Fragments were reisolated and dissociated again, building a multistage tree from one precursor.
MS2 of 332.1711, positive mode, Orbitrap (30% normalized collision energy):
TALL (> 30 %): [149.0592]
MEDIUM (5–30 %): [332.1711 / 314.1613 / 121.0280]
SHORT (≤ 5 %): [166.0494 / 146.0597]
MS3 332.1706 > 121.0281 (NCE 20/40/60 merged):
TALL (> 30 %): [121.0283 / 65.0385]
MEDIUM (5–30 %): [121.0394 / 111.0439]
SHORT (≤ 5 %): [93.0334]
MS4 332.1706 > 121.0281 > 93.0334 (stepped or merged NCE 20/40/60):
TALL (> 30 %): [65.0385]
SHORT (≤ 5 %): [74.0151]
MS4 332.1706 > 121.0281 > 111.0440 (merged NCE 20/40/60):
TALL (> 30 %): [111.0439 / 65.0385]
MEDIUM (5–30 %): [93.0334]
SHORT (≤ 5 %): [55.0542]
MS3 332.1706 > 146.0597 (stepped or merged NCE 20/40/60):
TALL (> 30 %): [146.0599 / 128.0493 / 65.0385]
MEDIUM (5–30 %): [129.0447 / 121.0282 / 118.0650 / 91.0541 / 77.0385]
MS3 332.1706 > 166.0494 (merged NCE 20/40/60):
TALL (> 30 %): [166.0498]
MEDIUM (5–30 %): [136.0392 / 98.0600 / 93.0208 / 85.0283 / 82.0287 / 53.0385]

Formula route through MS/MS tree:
C16H22N5O3+ -(C9H17N5O)-> C7H5O2+ -(CO)-> C6H5O+
C16H22N5O3+ -(C7H14N4O2)-> C9H8NO+
adduct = [M+H]+
formula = C16H21N5O3
smiles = CCOc1ccc(C(=O)NCc2nc(OC)nc(N(C)C)n2)cc1
